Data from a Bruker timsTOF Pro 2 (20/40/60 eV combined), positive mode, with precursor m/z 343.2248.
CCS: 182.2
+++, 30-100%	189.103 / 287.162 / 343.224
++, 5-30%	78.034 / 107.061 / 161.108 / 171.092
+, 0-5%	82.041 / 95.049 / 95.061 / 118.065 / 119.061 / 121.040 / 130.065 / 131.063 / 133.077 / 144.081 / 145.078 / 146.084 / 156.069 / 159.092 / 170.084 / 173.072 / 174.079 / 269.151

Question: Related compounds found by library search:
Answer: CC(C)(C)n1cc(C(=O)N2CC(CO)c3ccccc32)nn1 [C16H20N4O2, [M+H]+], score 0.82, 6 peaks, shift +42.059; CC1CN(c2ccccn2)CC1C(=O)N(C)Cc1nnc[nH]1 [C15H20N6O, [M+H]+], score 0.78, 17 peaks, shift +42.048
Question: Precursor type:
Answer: [M+H]+
Question: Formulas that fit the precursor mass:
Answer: C18H26N6O (+2.1 ppm), C22H30O3 (-5.8 ppm), C14H32ClFN4O2 (-6.6 ppm), C17H33F3OS (-8.5 ppm); 26 CHNOPSFCl formulas within 10 ppm
Question: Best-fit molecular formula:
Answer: C18H26N6O
Question: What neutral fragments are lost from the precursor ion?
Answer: C4H8 (butene) to 287.162
Question: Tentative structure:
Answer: CC1CN(c2ccccn2)CC1C(=O)NCc1ncnn1C(C)(C)C
